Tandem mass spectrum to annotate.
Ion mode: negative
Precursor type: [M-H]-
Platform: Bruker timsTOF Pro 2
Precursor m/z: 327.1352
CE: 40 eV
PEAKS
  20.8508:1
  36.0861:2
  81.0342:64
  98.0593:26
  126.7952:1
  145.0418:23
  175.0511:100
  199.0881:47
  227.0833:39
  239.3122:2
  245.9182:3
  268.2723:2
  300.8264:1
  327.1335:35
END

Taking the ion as [M-H]-, the neutral mass is 327.1352 + 1.0073 = 328.1425 Da.
Of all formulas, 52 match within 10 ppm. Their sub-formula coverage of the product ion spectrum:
C18H20N2O4 +0.5 ppm, 96%
C11H20N8O2S -1.6 ppm, 96%
C15H21FN2O5 -3.0 ppm, 96%
C12H21N6O3P +3.7 ppm, 96%
C11H17FN8O3 +5.2 ppm, 96%
Coverage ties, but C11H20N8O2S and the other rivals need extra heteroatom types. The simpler C18H20N2O4 is right (+0.5 ppm; RDBE 10).
Candidate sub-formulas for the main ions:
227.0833 C13H11N2O2-, loss of C5H8O2
199.0881 C12H11N2O-, loss of C6H8O3
175.0511 C9H7N2O2-, loss of C9H12O2
145.0418 C8H5N2O-, loss of C10H14O3
98.0593 C5H8NO-, loss of C13H11NO3
81.0342 C5H5O-, loss of C13H14N2O3
Verdict: C(=O)(Nc1cccc(C(=O)N2CCCC(O)C2)c1)c1occc1C (formula C18H20N2O4).
A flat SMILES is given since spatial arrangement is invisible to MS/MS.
